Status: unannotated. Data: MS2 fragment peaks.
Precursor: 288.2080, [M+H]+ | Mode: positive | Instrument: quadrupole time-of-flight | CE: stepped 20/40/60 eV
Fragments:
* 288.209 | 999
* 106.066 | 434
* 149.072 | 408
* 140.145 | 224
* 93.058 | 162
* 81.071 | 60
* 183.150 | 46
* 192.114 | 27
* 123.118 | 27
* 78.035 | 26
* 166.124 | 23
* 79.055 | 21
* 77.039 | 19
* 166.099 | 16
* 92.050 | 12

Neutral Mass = 287.1998
Precursor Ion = C17H26N3O+
Fragments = 183.150 C10H19N2O+, 149.072 C8H9N2O+, 140.145 C9H18N+, 106.066 C7H8N+, 93.058 C6H7N+, 81.071 C6H9+
Formula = C17H25N3O
Groups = urea, pyridine, pyrrolidine
Name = 2-methyl-N-[2-(pyridin-3-yl)ethyl]-octahydro-1H-indole-1-carboxamide
Smiles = CC1CC2CCCCC2N1C(=O)NCCc1cccnc1
